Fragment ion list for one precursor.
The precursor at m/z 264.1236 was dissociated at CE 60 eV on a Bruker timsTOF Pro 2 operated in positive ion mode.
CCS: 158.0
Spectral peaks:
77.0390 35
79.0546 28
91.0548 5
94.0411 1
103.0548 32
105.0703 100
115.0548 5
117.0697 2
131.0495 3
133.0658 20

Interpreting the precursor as [M+H]+ gives M = 264.1236 - 1.0073, i.e. 263.1163 Da.
Mass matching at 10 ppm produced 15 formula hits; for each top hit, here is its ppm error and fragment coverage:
C14H17NO4 +2.1 ppm, 99%
C12H14FN5O -7.3 ppm, 99%
C7H14FN7O3 +8.0 ppm, 99%
Coverage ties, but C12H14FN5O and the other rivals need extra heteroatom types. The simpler C14H17NO4 is right (+2.1 ppm; RDBE 7).
The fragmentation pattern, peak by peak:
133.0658 C9H9O+, loss of C5H9NO3
115.0548 C9H7+, loss of C5H11NO4
105.0703 C8H9+, loss of C6H9NO4
103.0548 C8H7+, loss of C6H11NO4
91.0548 C7H7+, loss of C7H11NO4; benzyl/tropylium
79.0546 C6H7+, loss of C8H11NO4
77.0390 C6H5+, loss of C8H13NO4; phenyl
Bond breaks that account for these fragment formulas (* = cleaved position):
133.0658 *C1CCOc2ccccc21
79.0546 *c1ccccc1*
77.0390 *c1ccccc1*
So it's CC(CNC(=O)C1CCOc2ccccc21)C(=O)O, which fits C14H17NO4.
